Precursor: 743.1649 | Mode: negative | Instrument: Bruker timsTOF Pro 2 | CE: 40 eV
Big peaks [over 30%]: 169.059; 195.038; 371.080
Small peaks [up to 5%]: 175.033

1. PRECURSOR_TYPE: [2M-H]-
2. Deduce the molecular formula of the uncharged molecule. C15H15F3N4O2S
